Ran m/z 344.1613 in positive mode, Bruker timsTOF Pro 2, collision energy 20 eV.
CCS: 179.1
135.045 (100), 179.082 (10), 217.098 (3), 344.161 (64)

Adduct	[M+H]+
Candidate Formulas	C18H21N3O4 (+2.4 ppm), C10H25N5O6S (+4.3 ppm), C11H18FN9O3 (+6.9 ppm), C23H21NO2 (-9.3 ppm); 50 CHNOPSFCl formulas within 10 ppm
Formula	C18H21N3O4
Fragments	179.082 C9H11N2O2+; 135.045 C8H7O2+
Diagnostic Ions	135.045 = methylenedioxybenzyl or methoxybenzoyl
Name	(2R,3R)-N-[(1,3-dioxaindan-5-yl)methyl]-N-methyl-2-(1-methyl-1H-imidazol-2-yl)oxolane-3-carboxamide
Smiles	CN(Cc1ccc2c(c1)OCO2)C(=O)C1CCOC1c1nccn1C
